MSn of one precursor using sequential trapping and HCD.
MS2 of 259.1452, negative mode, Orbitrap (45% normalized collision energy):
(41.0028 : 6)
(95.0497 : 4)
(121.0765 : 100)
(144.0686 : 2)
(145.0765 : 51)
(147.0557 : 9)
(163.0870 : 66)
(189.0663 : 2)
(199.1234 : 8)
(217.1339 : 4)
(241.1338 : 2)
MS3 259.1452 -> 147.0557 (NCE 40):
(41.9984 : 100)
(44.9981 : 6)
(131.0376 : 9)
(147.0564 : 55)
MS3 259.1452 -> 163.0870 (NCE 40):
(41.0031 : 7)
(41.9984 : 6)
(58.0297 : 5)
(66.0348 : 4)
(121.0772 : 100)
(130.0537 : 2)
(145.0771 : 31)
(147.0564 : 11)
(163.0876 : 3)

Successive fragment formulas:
C15H19N2O2- -(C7H12O)-> C8H7N2O-
C15H19N2O2- -(C6H8O)-> C9H11N2O-
adduct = [M-H]-
formula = C15H20N2O2
smiles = CC(=O)Nc1cccc(NC(=O)C2CC2(C)C)c1C
